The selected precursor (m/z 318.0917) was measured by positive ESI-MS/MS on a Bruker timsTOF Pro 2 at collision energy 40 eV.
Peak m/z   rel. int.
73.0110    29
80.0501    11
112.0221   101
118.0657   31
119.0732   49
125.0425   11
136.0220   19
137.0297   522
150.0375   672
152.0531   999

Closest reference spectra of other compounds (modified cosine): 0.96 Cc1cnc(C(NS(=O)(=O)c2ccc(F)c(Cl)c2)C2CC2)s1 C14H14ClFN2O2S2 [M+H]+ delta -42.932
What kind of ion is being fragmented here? [M+H]+
Monoisotopic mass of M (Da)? 317.0834
Which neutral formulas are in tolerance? C14H20ClNO3S (-2.6 ppm), C15H15N3O3S (+3.2 ppm), C14H17ClFNO4 (+4.4 ppm); 60 CHNOPSFCl formulas within 10 ppm
State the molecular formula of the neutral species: C15H15N3O3S
Calculated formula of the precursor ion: C15H16N3O3S+
Formula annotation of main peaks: 152.0531 C8H10NS+, 150.0375 C8H8NS+, 137.0297 C7H7NS+, 112.0221 C5H6NS+
What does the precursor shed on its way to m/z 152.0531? C7H6N2O3
SMILES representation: Cc1cnc(C(NC(=O)c2cccc(C(=O)O)n2)C2CC2)s1
